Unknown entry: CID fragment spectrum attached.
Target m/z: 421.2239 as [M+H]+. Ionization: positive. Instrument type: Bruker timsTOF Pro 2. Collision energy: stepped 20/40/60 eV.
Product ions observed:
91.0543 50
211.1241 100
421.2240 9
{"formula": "C24H28N4O3", "smiles": "O=C(CN1C(=O)C2CCCCC2C1=O)NC1CCCc2c1cnn2Cc1ccccc1"}
